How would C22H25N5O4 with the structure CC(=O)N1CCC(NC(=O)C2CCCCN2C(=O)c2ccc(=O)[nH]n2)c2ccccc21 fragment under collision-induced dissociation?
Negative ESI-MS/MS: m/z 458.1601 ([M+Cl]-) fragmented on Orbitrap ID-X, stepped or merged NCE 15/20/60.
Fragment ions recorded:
41.9980, 25 CNO-
95.0245, 30 C4H3N2O-
120.0199, 9 C5H2N3O-
153.0663, 8 C7H9N2O2-
422.1834, 100 C22H24N5O4-
